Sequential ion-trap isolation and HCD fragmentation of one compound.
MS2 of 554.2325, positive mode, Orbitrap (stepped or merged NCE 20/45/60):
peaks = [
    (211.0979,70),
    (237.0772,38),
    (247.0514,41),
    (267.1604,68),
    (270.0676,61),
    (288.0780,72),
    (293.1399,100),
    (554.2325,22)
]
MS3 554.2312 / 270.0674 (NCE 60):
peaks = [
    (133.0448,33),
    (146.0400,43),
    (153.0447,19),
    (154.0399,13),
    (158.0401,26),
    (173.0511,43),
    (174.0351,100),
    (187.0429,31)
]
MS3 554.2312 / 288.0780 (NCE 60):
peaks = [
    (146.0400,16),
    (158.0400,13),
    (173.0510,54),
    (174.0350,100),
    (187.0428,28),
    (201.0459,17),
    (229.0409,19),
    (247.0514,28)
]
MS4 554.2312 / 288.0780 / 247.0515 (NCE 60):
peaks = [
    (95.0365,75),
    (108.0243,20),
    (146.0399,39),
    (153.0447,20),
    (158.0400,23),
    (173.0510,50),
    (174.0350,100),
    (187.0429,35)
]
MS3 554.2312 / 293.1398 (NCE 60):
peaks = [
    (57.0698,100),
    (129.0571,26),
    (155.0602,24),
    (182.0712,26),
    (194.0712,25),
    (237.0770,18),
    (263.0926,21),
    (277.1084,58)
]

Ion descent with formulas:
C30H29FN7O3+, minus C16H20N4O gives C14H9FN3O2+
C30H29FN7O3+, minus C16H18N4 gives C14H11FN3O3+, minus C2H3N gives C12H8FN2O3+
C30H29FN7O3+, minus C13H12FN3O2 gives C17H17N4O+
adduct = [M+H]+
formula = C30H28FN7O3
smiles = CNC(=O)c1cc(Oc2ccc(NC(=O)Nc3cc(C(C)(C)C)nn3-c3ccc4ncccc4c3)c(F)c2)ccn1
name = Rebastinib
